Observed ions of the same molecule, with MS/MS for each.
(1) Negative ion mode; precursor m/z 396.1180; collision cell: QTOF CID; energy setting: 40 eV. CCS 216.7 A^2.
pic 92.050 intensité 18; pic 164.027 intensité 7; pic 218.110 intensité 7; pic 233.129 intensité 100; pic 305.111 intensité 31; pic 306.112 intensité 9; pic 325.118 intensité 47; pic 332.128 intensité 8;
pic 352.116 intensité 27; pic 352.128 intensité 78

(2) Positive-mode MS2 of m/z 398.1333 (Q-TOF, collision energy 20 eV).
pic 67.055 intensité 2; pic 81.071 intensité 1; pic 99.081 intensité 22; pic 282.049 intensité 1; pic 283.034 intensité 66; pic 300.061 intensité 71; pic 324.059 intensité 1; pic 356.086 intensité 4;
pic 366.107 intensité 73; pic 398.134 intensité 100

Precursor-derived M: 397.1253 from 396.1180 as [M-H]-; 397.1260 from 398.1333 as [M+H]+.
1. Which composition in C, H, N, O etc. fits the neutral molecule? C18H18F3N3O4
2. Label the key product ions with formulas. from the [M+H]+ precursor, 366.107 C17H15F3N3O3+, 356.086 C15H13F3N3O4+, 300.061 C12H9F3N3O3+, 283.034 C12H6F3N2O3+, 99.081 C6H11O+
3. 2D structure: COCC(NC(=O)c1ccc(-n2ncc(C(=O)O)c2C(F)(F)F)cc1)C1CC1
